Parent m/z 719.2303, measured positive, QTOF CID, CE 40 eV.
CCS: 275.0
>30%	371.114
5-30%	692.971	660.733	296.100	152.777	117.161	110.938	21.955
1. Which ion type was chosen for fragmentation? [2M+Na]+
2. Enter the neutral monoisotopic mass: 348.1222
3. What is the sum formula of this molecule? C19H16N4O3
4. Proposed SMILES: Cc1nc2ccc(C(=O)N3CCc4ccc([N+](=O)[O-])cc43)cc2nc1C
5. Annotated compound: 2,3-dimethyl-6-(6-nitro-2,3-dihydro-1H-indole-1-carbonyl)quinoxaline
